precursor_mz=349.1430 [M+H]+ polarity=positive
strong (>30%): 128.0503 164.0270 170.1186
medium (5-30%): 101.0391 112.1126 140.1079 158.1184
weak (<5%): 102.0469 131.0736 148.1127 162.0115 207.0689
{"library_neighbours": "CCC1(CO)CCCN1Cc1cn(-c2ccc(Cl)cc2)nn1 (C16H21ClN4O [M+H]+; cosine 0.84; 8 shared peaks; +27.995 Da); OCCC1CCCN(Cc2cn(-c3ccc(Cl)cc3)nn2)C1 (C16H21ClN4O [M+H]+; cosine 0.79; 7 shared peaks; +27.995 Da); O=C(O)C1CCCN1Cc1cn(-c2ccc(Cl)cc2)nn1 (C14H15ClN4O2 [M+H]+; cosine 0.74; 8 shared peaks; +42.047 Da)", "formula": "C17H21ClN4O2", "groups": "carboxylic acid, tertiary amine, benzene ring, piperidine, aryl chloride", "smiles": "CC1C(C(=O)O)CCC(C)N1Cc1cn(-c2ccc(Cl)cc2)nn1", "instrument": "Bruker timsTOF Pro 2", "collision_energy": "40 eV", "ccs": "185.5"}
